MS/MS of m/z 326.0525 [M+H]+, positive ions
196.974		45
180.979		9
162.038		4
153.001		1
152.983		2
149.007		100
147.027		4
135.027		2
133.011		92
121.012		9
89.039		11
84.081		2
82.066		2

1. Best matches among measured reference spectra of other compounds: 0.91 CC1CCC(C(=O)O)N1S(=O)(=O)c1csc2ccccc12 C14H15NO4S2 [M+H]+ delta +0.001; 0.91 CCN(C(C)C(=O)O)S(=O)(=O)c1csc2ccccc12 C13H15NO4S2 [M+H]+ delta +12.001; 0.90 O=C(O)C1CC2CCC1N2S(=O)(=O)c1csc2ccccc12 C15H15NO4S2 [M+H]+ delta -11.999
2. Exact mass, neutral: 325.0442
3. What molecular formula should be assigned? C14H15NO4S2
4. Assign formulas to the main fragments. 196.974 C8H5O2S2+, 180.979 C8H5OS2+, 133.011 C8H5S+
5. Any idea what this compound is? 1-(1-benzothiophene-3-sulfonyl)-3,3-dimethylazetidine-2-carboxylic acid
6. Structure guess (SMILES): O=C(O)C1N(S(=O)(=O)c2csc3ccccc23)CC1(C)C
7. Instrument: Bruker timsTOF Pro 2
8. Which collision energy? 40 eV
9. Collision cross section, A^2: 165.1
